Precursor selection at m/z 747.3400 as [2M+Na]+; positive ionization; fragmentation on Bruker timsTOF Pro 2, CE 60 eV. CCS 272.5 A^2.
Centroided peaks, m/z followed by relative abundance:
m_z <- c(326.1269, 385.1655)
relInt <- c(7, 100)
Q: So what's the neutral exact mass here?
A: 362.1743
Q: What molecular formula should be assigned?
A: C21H22N4O2
Q: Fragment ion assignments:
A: 326.1269 C19H17N3NaO+
Q: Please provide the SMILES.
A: c1cc(NC(=O)CC(NC(C)=O)c2ccccc2)n(Cc2ccccc2)n1
